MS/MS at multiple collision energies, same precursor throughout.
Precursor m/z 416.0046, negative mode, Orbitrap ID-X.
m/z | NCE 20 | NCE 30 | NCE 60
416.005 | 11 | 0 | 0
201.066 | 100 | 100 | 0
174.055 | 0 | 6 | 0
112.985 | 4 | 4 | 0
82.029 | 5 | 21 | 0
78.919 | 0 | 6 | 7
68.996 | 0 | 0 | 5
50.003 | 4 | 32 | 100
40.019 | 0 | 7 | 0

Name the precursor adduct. [M-H]-
Which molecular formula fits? C18H13BrFN3O3
Structure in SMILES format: COc1cc(=O)n(-c2ccccc2)nc1C(=O)Nc1ccc(Br)cc1F
